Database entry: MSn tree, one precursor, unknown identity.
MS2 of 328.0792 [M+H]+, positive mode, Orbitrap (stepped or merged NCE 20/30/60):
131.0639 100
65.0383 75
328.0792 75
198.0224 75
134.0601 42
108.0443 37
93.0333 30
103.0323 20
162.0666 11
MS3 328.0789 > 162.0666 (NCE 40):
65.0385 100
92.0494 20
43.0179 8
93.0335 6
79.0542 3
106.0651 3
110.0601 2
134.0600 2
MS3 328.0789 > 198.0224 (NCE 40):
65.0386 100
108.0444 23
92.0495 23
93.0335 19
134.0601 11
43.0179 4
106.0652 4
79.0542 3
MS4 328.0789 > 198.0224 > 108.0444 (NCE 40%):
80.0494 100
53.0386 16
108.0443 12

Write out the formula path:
C13H18N3O3S2+ -(C5H10N2S)-> C8H8NO3S+
formula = C13H17N3O3S2
smiles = S(CC)C1=NCCN1S(=O)(=O)c1ccc(NC(C)=O)cc1
